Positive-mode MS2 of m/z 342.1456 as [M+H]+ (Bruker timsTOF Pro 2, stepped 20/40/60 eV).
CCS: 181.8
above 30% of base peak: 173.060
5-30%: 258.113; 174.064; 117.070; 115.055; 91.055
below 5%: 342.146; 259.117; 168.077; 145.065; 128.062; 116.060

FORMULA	C18H19N3O4
SMILES	Cc1nnc(C2COCCN2C(=O)c2oc3c(C)cccc3c2C)o1
